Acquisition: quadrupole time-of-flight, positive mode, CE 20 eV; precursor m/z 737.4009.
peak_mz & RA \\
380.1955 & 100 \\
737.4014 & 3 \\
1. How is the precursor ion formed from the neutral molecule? [2M+Na]+
2. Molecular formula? C20H27N3O3
